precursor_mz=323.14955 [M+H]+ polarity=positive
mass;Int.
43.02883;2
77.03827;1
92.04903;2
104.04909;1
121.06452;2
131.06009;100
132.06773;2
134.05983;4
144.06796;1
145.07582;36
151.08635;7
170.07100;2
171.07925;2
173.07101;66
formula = C18H18N4O2
fragments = 173.07101 C10H9N2O+; 151.08635 C8H11N2O+; 145.07582 C9H9N2+; 134.05983 C8H8NO+; 131.06009 C8H7N2+
groups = amide, methoxy, benzene ring, imidazole
smiles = c1cccc2nc(CCC(=O)NN=Cc3ccc(OC)cc3)[nH]c12
name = 3-(1H-benzimidazol-2-yl)-N'-(4-methoxybenzylidene)propanohydrazide
instrument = Orbitrap ID-X
collision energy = NCE 60%
